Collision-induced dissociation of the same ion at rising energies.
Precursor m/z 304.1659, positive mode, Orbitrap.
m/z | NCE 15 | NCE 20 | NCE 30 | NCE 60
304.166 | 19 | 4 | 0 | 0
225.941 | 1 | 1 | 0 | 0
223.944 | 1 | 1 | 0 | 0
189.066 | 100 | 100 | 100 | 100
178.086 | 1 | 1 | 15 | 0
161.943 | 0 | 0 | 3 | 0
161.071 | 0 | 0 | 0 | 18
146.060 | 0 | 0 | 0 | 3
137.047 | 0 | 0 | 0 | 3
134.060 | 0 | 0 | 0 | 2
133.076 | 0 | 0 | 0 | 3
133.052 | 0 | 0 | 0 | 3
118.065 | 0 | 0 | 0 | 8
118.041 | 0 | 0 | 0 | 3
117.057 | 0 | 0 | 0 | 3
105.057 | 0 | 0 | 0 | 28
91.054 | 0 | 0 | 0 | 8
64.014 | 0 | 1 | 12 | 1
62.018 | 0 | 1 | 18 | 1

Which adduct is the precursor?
[M+H]+
Formula:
C16H21N3O3
What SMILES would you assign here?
CC1CCOCCN1C(=O)c1ccc(N2CCNC2=O)cc1
